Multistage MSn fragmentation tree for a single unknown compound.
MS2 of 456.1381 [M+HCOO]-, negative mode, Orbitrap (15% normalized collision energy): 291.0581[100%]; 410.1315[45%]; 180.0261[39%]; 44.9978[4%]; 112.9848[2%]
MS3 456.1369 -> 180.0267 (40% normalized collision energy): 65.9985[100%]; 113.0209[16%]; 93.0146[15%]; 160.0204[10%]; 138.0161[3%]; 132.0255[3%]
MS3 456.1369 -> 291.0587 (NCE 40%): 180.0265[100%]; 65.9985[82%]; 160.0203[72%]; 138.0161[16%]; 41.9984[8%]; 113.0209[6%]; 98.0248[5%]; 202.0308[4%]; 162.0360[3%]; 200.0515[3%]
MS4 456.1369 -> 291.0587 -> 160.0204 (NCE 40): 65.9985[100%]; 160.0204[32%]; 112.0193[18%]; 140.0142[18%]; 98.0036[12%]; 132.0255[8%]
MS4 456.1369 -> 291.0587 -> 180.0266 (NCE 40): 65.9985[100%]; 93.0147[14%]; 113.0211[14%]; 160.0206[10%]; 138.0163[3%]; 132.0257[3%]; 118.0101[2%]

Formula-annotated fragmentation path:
C23H20F2N3O5- -(C14H16N2O4)-> C9H4F2NO-
C23H20F2N3O5- -(C9H11NO2)-> C14H9F2N2O3- -(C5H6FNO2)-> C9H3FNO-
C23H20F2N3O5- -(C9H11NO2)-> C14H9F2N2O3- -(C5H5NO2)-> C9H4F2NO-
FORMULA	C22H19F2N3O3
SMILES	Cc1ccc(N2CC(C(=O)NCc3cc(-c4ccc(F)cc4F)on3)CC2=O)cc1
